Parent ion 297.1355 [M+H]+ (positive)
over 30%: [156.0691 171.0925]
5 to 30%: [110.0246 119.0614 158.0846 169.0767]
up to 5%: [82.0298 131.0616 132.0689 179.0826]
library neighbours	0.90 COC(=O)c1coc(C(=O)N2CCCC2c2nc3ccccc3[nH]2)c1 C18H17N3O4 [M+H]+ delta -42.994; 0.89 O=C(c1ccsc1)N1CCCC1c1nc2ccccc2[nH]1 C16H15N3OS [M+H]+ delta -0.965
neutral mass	296.1273
formula	C16H16N4O2
smiles	Cc1cc(C(=O)N2CCCC2c2nc3ccccc3[nH]2)on1
instrument	Bruker timsTOF Pro 2
collision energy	40 eV
ccs	171.8
